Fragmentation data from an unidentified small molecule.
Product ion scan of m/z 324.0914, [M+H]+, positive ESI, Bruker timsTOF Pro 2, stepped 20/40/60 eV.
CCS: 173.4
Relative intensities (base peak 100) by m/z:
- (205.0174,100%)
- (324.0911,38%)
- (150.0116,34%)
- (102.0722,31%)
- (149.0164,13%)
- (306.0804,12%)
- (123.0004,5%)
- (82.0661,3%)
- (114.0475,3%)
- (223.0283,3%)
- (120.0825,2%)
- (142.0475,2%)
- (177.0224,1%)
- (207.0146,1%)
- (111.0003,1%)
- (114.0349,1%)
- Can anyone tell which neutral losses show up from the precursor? H2O (water) to 306.0804
- What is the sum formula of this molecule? C15H15ClFN3O2
- Degrees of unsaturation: 9
- What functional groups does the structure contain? amide; alcohol; benzene ring; pyrrolidine; pyrazole; aryl chloride
- Proposed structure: O=C(c1cc(-c2ccccc2Cl)[nH]n1)N1CC(F)CC1CO
